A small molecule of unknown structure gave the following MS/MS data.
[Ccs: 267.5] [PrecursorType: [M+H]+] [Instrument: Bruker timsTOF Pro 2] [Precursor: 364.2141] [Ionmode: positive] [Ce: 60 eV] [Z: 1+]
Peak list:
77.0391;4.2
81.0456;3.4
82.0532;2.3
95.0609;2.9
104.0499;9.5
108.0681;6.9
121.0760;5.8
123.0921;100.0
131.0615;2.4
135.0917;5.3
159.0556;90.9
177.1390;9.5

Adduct [M+H]+ -> M = 364.2141 - 1.0073 = 363.2068 Da
Elemental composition C21H25N5O (+2.5 ppm, RDBE 12), picked from 31 formulas within 10 ppm.
Here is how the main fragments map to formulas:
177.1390 C11H17N2+, loss of C10H9N3O
159.0556 C9H7N2O+, loss of C12H19N3
135.0917 C8H11N2+, loss of C13H15N3O
123.0921 C7H11N2+, loss of C14H15N3O
121.0760 C7H9N2+, loss of C14H17N3O
108.0681 C6H8N2+, loss of C15H18N3O
104.0499 C7H6N+, loss of C14H20N4O
Rough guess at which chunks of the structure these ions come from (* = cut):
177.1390 *C(c1nccn1CC1CC1)C(*)(C)C
159.0556 *C(=O)c1nn(C)c2ccccc12
135.0917 *C(*)c1nccn1CC1CC1
123.0921 *c1nccn1CC1CC1
Identified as 3-{2-[1-(cyclopropylmethyl)-1H-imidazol-2-yl]-3,3-dimethylazetidine-1-carbonyl}-1-methyl-1H-indazole (C21H25N5O); SMILES: Cn1nc(C(=O)N2CC(C)(C)C2c2nccn2CC2CC2)c2ccccc21
